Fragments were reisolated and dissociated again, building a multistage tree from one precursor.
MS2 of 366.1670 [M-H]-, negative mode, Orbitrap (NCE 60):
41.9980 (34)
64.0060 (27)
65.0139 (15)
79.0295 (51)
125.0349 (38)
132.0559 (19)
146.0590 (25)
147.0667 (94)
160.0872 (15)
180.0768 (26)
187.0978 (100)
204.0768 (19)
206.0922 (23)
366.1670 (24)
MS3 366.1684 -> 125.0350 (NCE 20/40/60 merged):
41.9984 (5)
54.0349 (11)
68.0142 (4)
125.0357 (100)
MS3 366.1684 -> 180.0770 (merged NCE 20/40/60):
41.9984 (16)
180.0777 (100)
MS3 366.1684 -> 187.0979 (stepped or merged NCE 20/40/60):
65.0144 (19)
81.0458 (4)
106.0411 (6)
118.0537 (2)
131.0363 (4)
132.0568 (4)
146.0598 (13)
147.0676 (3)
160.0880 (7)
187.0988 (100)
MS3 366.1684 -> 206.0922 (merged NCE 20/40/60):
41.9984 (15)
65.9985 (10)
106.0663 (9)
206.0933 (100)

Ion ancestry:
C18H20N7O2- -(C13H15N5)-> C5H5N2O2-
C18H20N7O2- -(C10H10N4)-> C8H10N3O2-
C18H20N7O2- -(C8H9N3O2)-> C10H11N4-
1. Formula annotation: C18H21N7O2
2. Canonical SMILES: Cc1cc2c(N3CC4CN(c5cc(=O)n(C)c(=O)[nH]5)CC4C3)nccn2n1
